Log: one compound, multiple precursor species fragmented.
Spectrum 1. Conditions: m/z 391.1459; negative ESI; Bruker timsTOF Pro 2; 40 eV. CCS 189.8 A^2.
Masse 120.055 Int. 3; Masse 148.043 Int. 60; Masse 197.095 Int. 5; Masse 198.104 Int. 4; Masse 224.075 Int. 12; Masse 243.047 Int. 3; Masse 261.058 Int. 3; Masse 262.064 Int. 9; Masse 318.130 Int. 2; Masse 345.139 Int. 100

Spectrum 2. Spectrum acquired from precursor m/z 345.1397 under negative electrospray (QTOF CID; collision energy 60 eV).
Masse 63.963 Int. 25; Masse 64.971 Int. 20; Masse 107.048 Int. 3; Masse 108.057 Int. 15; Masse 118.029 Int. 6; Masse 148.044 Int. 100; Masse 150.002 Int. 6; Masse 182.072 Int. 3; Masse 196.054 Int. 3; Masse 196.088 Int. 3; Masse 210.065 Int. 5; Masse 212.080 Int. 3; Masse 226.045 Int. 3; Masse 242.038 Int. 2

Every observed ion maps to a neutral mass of 346.1477 from 391.1459 as [M+HCOO]-, 346.1470 from 345.1397 as [M-H]-.
FORMULA	C17H22N4O2S
FRAGMENTS	from the [M+HCOO]- precursor, 345.139 C17H21N4O2S-, 262.064 C12H12N3O2S-, 224.075 C11H14NO2S-, 198.104 C12H12N3-, 148.043 C5H10NO2S-
NAME	6-methyl-N-{[3-(piperidine-1-sulfonyl)phenyl]methyl}pyrazin-2-amine
SMILES	Cc1cncc(NCc2cccc(S(=O)(=O)N3CCCCC3)c2)n1
